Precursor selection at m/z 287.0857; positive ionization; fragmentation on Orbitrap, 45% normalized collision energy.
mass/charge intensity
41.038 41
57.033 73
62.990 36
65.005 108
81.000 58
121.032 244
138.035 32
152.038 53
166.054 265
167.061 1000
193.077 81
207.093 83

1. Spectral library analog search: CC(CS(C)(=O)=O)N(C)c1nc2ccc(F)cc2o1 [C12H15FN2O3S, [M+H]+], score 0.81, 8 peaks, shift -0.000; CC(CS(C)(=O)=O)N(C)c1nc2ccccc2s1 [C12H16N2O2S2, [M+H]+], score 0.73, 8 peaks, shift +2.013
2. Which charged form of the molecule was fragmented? [M+H]+
3. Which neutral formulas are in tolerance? C11H17ClF2O4 (+0.3 ppm), C23H10 (+0.6 ppm), C12H15FN2O3S (-1.1 ppm); 20 CHNOPSFCl formulas within 5 ppm
4. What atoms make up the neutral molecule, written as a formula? C12H15FN2O3S
5. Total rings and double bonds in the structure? 6
6. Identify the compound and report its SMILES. O=S(C)(=O)CC(C)N(C)c1nc2c(F)cccc2o1
